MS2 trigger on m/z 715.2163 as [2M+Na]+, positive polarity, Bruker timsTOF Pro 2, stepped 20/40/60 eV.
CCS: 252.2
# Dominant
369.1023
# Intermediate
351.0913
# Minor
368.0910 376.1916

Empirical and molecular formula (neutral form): C18H16F2N2O3. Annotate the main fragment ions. 351.0913 C18H14F2N2NaO2+.
